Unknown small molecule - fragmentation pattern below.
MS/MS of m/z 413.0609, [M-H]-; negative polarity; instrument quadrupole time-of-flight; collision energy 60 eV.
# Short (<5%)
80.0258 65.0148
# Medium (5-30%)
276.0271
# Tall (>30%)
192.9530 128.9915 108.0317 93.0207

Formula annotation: C15H16ClFN6O3S. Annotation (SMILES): CC(C)CC(NS(=O)(=O)c1ccc(F)c(Cl)c1)c1nc(-c2nnc[nH]2)no1. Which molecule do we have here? 3-chloro-4-fluoro-N-{3-methyl-1-[3-(4H-1,2,4-triazol-3-yl)-1,2,4-oxadiazol-5-yl]butyl}benzene-1-sulfonamide.
